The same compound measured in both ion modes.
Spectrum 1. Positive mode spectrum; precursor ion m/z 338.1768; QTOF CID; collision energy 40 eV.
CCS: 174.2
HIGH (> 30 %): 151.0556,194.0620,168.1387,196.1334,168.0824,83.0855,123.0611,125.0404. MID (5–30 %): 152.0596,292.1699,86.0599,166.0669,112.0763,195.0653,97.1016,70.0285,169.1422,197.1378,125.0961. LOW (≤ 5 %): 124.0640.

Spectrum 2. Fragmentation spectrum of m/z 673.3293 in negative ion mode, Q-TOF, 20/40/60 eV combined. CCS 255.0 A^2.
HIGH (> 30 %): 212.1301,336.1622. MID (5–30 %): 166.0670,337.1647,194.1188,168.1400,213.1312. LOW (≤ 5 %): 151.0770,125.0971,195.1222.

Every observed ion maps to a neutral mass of 337.1695 from 338.1768 as [M+H]+, 337.1683 from 673.3293 as [2M-H]-.
Question: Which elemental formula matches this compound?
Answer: C18H24FNO4
Question: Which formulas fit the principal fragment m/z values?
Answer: from the [M+H]+ precursor, 196.1334 C11H18NO2+, 194.0620 C10H9FNO2+, 168.1387 C10H18NO+, 168.0824 C9H11FNO+, 151.0556 C9H8FO+
Question: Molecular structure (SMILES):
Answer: CC(C)CC(C)(CC(=O)O)C(=O)N1CCOc2cc(F)ccc2C1
Question: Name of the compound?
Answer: 3-(8-fluoro-2,3,4,5-tetrahydro-1,4-benzoxazepine-4-carbonyl)-3,5-dimethylhexanoic acid
